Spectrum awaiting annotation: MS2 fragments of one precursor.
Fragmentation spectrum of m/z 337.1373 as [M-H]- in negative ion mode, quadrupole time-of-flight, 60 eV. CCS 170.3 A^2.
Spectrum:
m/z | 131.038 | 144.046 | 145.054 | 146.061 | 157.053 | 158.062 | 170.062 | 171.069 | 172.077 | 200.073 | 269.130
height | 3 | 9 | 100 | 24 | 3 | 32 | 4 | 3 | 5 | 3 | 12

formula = C17H20F2N2O3
smiles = O=C1Cc2cc(CCCC(=O)N3CCC(OC(F)F)C3)ccc2N1
